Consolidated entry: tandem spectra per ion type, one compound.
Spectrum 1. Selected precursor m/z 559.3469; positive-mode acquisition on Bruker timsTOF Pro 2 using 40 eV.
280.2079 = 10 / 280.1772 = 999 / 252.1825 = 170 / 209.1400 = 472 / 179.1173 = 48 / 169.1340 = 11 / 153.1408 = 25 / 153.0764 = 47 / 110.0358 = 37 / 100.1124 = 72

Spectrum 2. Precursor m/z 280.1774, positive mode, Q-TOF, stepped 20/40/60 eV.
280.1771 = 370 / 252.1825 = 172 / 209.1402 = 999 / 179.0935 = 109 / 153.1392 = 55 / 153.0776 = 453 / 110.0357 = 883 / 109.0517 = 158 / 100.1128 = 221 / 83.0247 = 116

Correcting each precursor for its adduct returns 279.1698 from 559.3469 as [2M+H]+, 279.1701 from 280.1774 as [M+H]+.
Q: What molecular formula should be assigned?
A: C13H21N5O2
Q: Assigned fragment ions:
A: from the [2M+H]+ precursor, 280.1772 C13H22N5O2+, 252.1825 C12H22N5O+, 209.1400 C10H17N4O+, 179.1173 C10H15N2O+, 100.1124 C6H14N+
Q: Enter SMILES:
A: CC(C)CN1CCN(C(=O)c2cnn(C)n2)C(C)C1=O
